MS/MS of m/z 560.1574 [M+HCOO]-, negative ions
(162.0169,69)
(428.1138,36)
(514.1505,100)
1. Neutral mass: 515.1587
2. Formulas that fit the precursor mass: C27H25ClF3N3O2 (+0.9 ppm), C15H28ClF5N7O3P (-1.5 ppm), C16H28Cl2F5N7O2 (-1.9 ppm); 208 CHNOPSFCl formulas within 5 ppm
3. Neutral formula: C27H25ClF3N3O2
4. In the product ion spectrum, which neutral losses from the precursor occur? CH2O2 (formic acid from the adduct) to 514.1505
5. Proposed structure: CC(NC(=O)C(C)(C)Oc1ccc(C(F)(F)F)cn1)C(Cc1ccc(Cl)cc1)c1cccc(C#N)c1
6. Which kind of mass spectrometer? Orbitrap ID-X
7. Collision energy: NCE 15%
